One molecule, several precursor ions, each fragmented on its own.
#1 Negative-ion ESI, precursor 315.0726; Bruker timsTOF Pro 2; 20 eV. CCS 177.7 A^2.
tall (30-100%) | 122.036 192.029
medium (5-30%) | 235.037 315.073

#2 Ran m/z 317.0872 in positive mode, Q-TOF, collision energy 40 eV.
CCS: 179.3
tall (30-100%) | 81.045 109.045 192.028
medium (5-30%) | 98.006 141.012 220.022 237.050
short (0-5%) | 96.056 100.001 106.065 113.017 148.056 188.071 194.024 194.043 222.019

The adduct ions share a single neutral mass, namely 316.0799 from 315.0726 as [M-H]-; 316.0799 from 317.0872 as [M+H]+.
- Molecular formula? C15H13FN4OS
- Main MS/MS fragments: from the [M-H]- precursor, 235.037 C11H8FN2OS-, 192.029 C10H7FNS-, 122.036 C5H4N3O-
- Can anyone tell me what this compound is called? 2-[(4-fluorophenyl)methyl]-N-[(1H-pyrazol-3-yl)methyl]-1,3-thiazole-5-carboxamide
- Please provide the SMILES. O=C(NCc1cc[nH]n1)c1cnc(Cc2ccc(F)cc2)s1
